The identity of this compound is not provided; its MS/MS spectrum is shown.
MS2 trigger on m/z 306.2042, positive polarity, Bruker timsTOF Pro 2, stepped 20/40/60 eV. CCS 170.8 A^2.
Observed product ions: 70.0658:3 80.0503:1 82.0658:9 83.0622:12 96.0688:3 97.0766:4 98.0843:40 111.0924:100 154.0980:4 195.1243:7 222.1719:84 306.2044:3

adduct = [M+H]+
neutral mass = 305.1964
precursor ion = C14H24N7O+
formula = C14H23N7O
smiles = Cc1noc(C2CN(Cc3ncnn3C(C)C)CCN2C)n1
